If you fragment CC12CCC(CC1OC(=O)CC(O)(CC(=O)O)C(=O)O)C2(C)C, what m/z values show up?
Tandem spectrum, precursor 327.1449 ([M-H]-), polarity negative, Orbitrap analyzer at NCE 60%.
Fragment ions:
large [30-100%]: 44.9978 [CHO2-],87.0085 [C3H3O3-],111.0084 [C5H3O3-]. medium [5-30%]: 67.0186 [C4H3O-],153.1279 [C10H17O-].
